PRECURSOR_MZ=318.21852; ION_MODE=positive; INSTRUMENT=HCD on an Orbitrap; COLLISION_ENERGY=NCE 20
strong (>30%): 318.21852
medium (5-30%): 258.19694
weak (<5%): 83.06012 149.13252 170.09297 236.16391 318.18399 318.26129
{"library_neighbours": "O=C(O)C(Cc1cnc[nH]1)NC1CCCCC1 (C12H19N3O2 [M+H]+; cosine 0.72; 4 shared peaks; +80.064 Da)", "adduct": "[M+H]+", "neutral_mass": "317.2103", "candidate_formulas": "C15H28FN3O3 (-0.7 ppm), C11H27N9S (+0.7 ppm), C16H32NO3P (-2.3 ppm), C17H32ClNO2 (-2.9 ppm), C18H27N3O2 (+2.9 ppm); 6 CHNOPSFCl formulas within 5 ppm", "formula": "C18H27N3O2", "smiles": "COC(=O)C(CC1C=NC=N1)NCC12CC3CC(CC(C3)C1)C2", "name": "M2 ion channel blocker"}
